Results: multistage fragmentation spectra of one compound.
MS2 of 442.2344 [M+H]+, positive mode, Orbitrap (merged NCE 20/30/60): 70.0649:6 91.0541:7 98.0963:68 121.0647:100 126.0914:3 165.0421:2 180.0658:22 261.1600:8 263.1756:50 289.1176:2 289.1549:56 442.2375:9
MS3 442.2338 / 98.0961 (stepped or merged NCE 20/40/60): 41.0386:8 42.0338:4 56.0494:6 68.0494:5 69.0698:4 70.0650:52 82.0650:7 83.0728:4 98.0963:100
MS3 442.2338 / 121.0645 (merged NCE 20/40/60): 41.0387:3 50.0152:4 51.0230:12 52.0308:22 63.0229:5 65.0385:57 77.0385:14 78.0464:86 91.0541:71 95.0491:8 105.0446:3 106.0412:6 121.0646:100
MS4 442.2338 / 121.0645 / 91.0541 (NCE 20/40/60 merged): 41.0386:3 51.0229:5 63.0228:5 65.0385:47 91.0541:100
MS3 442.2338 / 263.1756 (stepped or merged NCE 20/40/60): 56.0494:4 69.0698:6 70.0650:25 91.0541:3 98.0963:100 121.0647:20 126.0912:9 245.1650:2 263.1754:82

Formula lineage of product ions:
C24H32N3O5+, minus C18H20N2O5 gives C6H12N+
C24H32N3O5+, minus C16H23N3O4 gives C8H9O+, minus CH2O gives C7H7+
C24H32N3O5+, minus C9H9NO3 gives C15H23N2O2+
Provide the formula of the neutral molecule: C24H31N3O5. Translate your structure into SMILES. c1ccc(CNC(=O)C2(C)CCCN(C(=O)Nc3cc(OC)cc(OC)c3)C2)cc1OC. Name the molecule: N1-(3,5-DIMETHOXYPHENYL)-N3-[(3-METHOXYPHENYL)METHYL]-3-METHYLPIPERIDINE-1,3-DICARBOXAMIDE.
